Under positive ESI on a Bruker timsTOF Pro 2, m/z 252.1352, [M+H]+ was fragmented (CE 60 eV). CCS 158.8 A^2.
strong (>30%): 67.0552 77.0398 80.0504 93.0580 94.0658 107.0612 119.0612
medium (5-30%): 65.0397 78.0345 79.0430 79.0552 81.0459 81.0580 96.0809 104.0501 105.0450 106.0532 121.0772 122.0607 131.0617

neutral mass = 251.1270
precursor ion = C12H18N3O3+
fragments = 131.0617 C8H7N2+, 121.0772 C7H9N2+, 119.0612 C7H7N2+, 107.0612 C6H7N2+, 106.0532 C6H6N2+, 105.0450 C6H5N2+, 80.0504 C5H6N+, 79.0430 C5H5N+
formula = C12H17N3O3
rdbe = 6
groups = carboxylic acid, amide, pyrimidine
smiles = CC(C)c1ncncc1C(=O)N(C)C(C)C(=O)O
